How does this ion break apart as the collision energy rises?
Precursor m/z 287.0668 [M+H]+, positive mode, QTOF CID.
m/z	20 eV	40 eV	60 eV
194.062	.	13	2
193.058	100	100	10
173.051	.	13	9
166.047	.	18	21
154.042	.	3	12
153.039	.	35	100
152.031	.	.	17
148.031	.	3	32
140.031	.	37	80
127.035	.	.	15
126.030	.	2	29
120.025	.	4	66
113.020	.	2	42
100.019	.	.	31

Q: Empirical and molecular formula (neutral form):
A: C12H12F2N2O2S
Q: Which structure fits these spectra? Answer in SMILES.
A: CCS(=O)(=O)Cc1ccn(-c2c(F)cccc2F)n1
